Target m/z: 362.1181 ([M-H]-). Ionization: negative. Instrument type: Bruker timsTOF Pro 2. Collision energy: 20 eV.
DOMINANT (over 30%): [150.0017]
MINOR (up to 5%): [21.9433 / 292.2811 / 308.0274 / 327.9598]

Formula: C17H21N3O4S
Precursor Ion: C17H20N3O4S-
Fragments: 150.0017 C7H4NOS-
Smiles: COC(=O)N1CCC(C(C)NC(=O)c2cnc(-c3ccco3)s2)CC1
